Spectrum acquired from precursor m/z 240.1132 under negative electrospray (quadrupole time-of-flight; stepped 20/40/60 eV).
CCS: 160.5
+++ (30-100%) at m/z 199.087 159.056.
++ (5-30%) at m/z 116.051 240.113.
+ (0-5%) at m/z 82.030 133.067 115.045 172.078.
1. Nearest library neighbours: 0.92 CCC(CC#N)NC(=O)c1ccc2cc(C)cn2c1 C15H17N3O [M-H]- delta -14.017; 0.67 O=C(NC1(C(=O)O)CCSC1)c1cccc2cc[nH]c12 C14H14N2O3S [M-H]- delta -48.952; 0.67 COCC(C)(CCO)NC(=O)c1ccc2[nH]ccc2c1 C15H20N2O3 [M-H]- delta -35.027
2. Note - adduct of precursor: [M-H]-
3. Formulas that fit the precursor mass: C6H19N5O3S (-1.6 ppm), C7H12FN9 (+2.1 ppm), C14H15N3O (-4.3 ppm), C11H16FN3O2 (-9.0 ppm); 9 CHNOPSFCl formulas within 10 ppm
4. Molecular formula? C14H15N3O
5. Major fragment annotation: 199.087 C12H11N2O-; 159.056 C9H7N2O-; 116.051 C8H6N-
6. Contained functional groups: amide; nitrile; pyridine
7. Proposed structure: CCC(CC#N)NC(=O)c1cc2ccccn2c1
